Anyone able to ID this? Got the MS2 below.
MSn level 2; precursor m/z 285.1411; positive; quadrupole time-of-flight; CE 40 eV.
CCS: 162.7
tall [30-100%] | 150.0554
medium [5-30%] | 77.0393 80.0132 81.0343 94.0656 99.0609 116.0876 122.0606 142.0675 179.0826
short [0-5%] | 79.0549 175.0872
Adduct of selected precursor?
[M+H]+
PRECURSOR_FORMULA:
C14H19F2N2O2+
Neutral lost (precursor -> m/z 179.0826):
C5H8F2
Molecular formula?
C14H18F2N2O2
DBE:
6
What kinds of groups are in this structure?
amide, piperidine
Proposed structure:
CC1CN(C(=O)c2onc3c2CCCC3)CCC1(F)F
